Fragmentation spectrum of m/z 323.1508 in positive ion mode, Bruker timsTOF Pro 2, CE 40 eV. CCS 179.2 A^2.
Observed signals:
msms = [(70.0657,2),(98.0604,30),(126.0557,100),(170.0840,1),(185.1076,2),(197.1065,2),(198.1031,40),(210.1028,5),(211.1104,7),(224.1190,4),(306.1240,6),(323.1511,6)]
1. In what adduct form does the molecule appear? [M+H]+
2. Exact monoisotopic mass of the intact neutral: 322.1430
3. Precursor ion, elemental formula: C18H19N4O2+
4. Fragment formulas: 198.1031 C12H12N3+, 126.0557 C6H8NO2+, 98.0604 C5H8NO+
5. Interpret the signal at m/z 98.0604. C5H8NO+
6. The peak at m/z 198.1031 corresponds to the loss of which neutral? C6H7NO2
7. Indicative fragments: 70.0657 = pyrrolinium (proline/pyrrolidine immonium)
8. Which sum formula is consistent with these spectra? C18H18N4O2
9. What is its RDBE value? 12
10. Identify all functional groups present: imide, nitrile, benzene ring, pyridine
11. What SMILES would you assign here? Cc1cc(C)c2ncc(C#N)c(NCCN3C(=O)CCC3=O)c2c1
